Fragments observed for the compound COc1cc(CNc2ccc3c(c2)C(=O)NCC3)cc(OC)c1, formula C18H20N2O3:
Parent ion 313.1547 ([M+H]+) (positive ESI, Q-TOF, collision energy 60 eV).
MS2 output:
151.076:45[C9H11O2+] 143.061:4[C9H7N2+] 136.053:13[C8H8O2+] 121.065:40[C8H9O+] 121.029:5[C7H5O2+] 108.058:26[C7H8O+] 107.050:6[C7H7O+] 106.042:10[C7H6O+] 93.034:6[C6H5O+] 91.055:100[C7H7+] 79.055:12[C6H7+] 78.047:41[C6H6+] 77.039:67[C6H5+]
